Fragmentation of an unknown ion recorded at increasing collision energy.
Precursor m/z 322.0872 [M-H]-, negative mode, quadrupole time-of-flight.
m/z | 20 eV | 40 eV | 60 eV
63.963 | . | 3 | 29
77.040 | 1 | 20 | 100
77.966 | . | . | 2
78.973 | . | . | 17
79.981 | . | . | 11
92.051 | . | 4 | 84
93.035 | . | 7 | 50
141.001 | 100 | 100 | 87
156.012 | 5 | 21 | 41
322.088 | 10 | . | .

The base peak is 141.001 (C6H5O2S-) when the collision energy is low and 77.040 (C6H5-) when it is high.
Fragments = 156.012 C6H6NO2S-, 141.001 C6H5O2S-, 92.051 C6H6N-, 79.981 H2NO2S-, 78.973 HNO2S-, 77.040 C6H5-, 63.963 O2S-
Formula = C14H17N3O4S
Smiles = Cc1nn(C)c(C)c1C(NS(=O)(=O)c1ccccc1)C(=O)O
